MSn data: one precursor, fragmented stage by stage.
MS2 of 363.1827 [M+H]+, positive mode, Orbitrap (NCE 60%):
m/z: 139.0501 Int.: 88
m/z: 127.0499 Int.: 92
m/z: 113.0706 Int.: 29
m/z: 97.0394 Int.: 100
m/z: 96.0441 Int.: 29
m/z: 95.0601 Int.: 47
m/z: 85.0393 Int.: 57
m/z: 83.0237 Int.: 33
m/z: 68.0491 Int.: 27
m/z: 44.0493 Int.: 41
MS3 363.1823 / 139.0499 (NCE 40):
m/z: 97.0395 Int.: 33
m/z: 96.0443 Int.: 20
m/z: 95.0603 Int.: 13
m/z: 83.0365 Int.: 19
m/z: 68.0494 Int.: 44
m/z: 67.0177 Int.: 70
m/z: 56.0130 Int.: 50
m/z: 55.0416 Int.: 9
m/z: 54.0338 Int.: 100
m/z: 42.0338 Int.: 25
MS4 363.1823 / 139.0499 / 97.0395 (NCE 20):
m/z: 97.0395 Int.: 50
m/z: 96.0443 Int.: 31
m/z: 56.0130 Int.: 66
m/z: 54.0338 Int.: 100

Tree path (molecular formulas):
C18H24FN4O3+, minus C12H17FN2O gives C6H7N2O2+, minus C2H2O gives C4H5N2O+
- Composition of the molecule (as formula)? C18H23FN4O3
- SMILES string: CCc1ccc(NC(=O)N2CCC3(C2)NC(=O)N(C(C)C)C3=O)cc1F
